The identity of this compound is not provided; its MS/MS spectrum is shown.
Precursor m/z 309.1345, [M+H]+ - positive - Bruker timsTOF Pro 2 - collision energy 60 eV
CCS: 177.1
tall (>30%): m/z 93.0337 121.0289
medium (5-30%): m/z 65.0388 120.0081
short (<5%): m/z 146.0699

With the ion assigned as [M+H]+, the free molecule has mass 309.1345 - 1.0073 = 308.1272.
We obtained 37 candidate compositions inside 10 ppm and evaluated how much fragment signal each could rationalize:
C17H16N4O2 -0.3 ppm, 100%
C12H17ClN8 +2.4 ppm, 100%
C14H17FN4O3 -4.0 ppm, 100%
C10H13FN10O +4.7 ppm, 100%
C15H21N2O3P -5.7 ppm, 100%
No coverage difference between C17H16N4O2 and C12H17ClN8 was observed; formula = C17H16N4O2 (-0.3 ppm, RDBE 12).
So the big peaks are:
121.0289 C7H5O2+, loss of C10H12N4
93.0337 C6H5O+, loss of C11H12N4O
65.0388 C5H5+, loss of C12H12N4O2
Parts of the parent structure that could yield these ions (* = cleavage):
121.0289 *C(=O)c1ccc(O)cc1
93.0337 *c1ccc(O)cc1
Identity: 5-[4-(4-hydroxybenzoyl)piperazin-1-yl]pyridine-2-carbonitrile, C17H16N4O2, structure C1CN(C(=O)c2ccc(O)cc2)CCN1c1ccc(C#N)nc1.
